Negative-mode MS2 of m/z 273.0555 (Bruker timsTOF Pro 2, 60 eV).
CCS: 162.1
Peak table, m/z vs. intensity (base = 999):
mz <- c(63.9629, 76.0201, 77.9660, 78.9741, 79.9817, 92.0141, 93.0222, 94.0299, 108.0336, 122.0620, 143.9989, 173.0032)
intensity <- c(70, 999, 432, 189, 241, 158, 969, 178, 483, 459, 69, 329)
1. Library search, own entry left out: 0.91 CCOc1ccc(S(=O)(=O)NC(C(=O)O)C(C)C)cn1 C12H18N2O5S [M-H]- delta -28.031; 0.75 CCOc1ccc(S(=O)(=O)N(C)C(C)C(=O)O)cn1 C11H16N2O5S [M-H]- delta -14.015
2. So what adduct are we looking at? [M-H]-
3. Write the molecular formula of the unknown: C10H14N2O5S
4. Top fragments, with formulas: 122.0620 C7H8NO-, 93.0222 C5H3NO-, 76.0201 C5H2N-
5. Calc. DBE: 5
6. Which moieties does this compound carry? carboxylic acid, sulfonamide, pyridine
7. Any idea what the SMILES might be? CCOc1ccc(S(=O)(=O)NC(C)C(=O)O)cn1
8. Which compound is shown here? (2S)-2-(6-ethoxypyridine-3-sulfonamido)propanoic acid
